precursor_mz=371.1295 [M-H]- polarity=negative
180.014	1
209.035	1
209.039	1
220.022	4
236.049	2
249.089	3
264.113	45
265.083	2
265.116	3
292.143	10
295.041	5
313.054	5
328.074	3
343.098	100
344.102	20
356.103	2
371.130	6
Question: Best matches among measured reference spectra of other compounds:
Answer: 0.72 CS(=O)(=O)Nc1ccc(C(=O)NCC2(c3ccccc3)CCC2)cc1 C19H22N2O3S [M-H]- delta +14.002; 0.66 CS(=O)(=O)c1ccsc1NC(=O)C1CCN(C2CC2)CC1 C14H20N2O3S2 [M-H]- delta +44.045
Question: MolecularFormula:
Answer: C17H20N6O2S
Question: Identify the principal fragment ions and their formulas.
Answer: 343.098 C15H15N6O2S-, 313.054 C13H9N6O2S-, 295.041 C13H7N6OS-, 292.143 C16H16N6-
Question: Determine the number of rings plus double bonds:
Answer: 11
Question: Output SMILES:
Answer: Cn1c(CNc2ncnc3ccc(S(C)(=O)=O)cc23)nnc1C1CCC1
Question: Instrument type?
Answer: Bruker timsTOF Pro 2
Question: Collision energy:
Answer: 40 eV
Question: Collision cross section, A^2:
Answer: 199.4
